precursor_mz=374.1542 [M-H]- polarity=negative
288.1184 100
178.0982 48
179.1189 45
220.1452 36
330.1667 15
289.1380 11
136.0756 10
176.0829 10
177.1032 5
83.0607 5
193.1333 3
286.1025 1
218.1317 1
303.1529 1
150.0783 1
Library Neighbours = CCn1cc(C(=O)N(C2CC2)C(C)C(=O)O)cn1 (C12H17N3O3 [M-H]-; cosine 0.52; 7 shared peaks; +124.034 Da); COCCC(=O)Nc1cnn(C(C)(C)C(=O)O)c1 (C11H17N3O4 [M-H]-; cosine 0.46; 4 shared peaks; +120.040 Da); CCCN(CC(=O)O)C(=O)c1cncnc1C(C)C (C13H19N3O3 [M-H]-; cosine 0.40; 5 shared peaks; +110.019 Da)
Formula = C19H25N3O3S
Fragments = 330.1667 C18H24N3OS-, 288.1184 C15H18N3OS-, 220.1452 C12H18N3O-, 179.1189 C10H15N2O-, 178.0982 C9H12N3O-, 177.1032 C10H13N2O-, 176.0829 C9H10N3O-, 136.0756 C8H10NO-
Rdbe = 9
Smiles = C(=O)(O)c1cc(CN2CC3CCCC3(c3nc(C(C)C)no3)C2)c(C)s1
Instrument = Bruker timsTOF Pro 2
Collision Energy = 40 eV
Ccs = 207.4
